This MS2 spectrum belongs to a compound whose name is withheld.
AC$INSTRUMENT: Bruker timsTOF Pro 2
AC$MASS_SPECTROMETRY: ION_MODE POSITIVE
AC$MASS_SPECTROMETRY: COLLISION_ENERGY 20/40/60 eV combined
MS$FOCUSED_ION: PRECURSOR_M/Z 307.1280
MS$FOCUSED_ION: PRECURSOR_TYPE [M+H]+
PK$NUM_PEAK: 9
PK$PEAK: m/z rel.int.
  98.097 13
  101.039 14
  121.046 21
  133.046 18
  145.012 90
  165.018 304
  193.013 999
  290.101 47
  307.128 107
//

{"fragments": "290.101 C16H17FNOS+; 193.013 C10H6FOS+; 165.018 C9H6FS+", "neutral_losses": "H3N (ammonia) to 290.101", "formula": "C16H19FN2OS", "groups": "amide; primary amine; benzene ring; piperidine; thiophene; aryl fluoride", "name": "1-(4-fluoro-3-methyl-1-benzothiophene-2-carbonyl)-2-methylpiperidin-4-amine", "smiles": "O=C(c1sc2cccc(F)c2c1C)N1CCC(N)CC1C"}
